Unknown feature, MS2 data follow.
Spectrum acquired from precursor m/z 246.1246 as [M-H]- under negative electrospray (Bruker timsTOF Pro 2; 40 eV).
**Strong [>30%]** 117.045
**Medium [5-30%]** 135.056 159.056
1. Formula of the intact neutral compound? C13H17N3O2
2. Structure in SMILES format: NC(=O)c1ccccc1NC(=O)CC1(N)CCC1
